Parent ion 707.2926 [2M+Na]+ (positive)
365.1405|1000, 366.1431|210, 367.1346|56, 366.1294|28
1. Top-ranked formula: C18H22N4OS
2. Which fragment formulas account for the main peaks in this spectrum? 365.1405 C18H22N4NaOS+
3. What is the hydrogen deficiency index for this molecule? 10
4. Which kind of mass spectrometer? Bruker timsTOF Pro 2
5. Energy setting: 20/40/60 eV combined
6. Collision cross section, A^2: 252.6
